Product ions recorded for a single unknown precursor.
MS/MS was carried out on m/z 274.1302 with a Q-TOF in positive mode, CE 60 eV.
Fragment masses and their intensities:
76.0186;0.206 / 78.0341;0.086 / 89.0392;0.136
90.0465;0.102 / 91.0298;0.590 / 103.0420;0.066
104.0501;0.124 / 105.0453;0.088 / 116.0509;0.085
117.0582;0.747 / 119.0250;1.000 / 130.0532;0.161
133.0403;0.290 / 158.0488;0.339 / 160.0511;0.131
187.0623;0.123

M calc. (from [M+H]+): 274.1302 - 1.0073 = 273.1229 Da
18 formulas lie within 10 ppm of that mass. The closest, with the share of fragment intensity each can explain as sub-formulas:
C13H15N5O2 +1.3 ppm, 90%
C8H16ClN9 +4.4 ppm, 81%
C11H20N3O3P -4.8 ppm, 81%
Fragment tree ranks C13H15N5O2 first (+1.3 ppm, RDBE 9).
Key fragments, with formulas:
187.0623 C9H7N4O+, loss of morpholine (C4H9NO)
160.0511 C8H6N3O+, loss of C5H10N2O
133.0403 C7H5N2O+, loss of C6H11N3O
119.0250 C6H3N2O+, loss of C7H13N3O
105.0453 C6H5N2+, loss of C7H11N3O2
91.0298 C5H3N2+, loss of C8H13N3O2
78.0341 C5H4N+, loss of C8H12N4O2
76.0186 C5H2N+, loss of C8H14N4O2
Putative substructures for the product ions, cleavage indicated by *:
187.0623 *C(=O)Nc1ccc(-n2cccn2)nc1
119.0250 *C(=O)Nc1ccc(*)nc1
91.0298 *Nc1ccc(*)nc1
78.0341 *c1ccc(*)nc1
We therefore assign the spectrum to c1(-n2cccn2)ccc(NC(=O)N2CCOCC2)cn1, a compound of formula C13H15N5O2.
